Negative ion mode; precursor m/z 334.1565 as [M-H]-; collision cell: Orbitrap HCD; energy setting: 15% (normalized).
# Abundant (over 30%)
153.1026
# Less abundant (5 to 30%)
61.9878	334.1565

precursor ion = C17H21FN3O3-
fragments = 153.1026 C8H13N2O-
formula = C17H22FN3O3
rdbe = 8
groups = amide; methoxy; urea; benzene ring; pyrrolidine; aryl fluoride
smiles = C1CC1NC(=O)C1CCCN1C(=O)NCc1ccc(OC)c(F)c1
